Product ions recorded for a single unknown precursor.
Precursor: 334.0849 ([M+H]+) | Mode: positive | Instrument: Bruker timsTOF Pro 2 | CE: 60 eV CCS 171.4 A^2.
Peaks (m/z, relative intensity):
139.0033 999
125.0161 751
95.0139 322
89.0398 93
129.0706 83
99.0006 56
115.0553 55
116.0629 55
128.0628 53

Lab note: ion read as [M+H]+, so M = 334.0849 - 1.0073 = 333.0776 Da.
Mass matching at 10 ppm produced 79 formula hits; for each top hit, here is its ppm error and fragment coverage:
C12H13F2N3O6 +1.1 ppm, 100%
C17H16ClNO4 +2.5 ppm, 100%
C16H16NO5P +3.0 ppm, 100%
The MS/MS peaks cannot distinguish C17H16ClNO4 from C12H13F2N3O6. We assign C17H16ClNO4 (+2.5 ppm error, RDBE 10).
Sub-formulas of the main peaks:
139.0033 C6H3O4+, loss of C11H14ClN
129.0706 C10H9+, loss of C7H8ClNO4
125.0161 C7H6Cl+, loss of C10H11NO4; chlorobenzyl
95.0139 C5H3O2+, loss of C12H14ClNO2
89.0398 C7H5+, loss of C10H12ClNO4
Verdict: 5-{2-[(2-chlorophenyl)methyl]pyrrolidine-1-carbonyl}furan-2-carboxylic acid, formula C17H16ClNO4, SMILES O=C(O)c1ccc(C(=O)N2CCCC2Cc2ccccc2Cl)o1.
